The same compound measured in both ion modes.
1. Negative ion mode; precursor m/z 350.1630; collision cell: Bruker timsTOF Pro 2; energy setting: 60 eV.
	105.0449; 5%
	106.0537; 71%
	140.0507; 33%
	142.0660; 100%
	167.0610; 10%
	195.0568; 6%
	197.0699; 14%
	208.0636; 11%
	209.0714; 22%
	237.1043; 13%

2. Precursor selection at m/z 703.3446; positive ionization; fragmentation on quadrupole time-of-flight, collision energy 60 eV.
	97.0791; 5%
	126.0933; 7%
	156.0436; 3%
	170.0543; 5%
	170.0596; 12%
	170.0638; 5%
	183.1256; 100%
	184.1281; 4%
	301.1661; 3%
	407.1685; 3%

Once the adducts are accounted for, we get 351.1703 from 350.1630 as [M-H]-; 351.1687 from 703.3446 as [2M+H]+.
State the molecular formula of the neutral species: C19H21N5O2. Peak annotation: from the [2M+H]+ precursor, 183.1256 C8H15N4O+; 170.0596 C11H8NO+. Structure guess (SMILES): COC1CN(C(=O)c2c[nH]cc2-c2ccccc2)CC1c1cn(C)nn1. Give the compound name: 4-[(3S,4S)-4-methoxy-1-(4-phenyl-1H-pyrrole-3-carbonyl)pyrrolidin-3-yl]-1-methyl-1H-1,2,3-triazole.
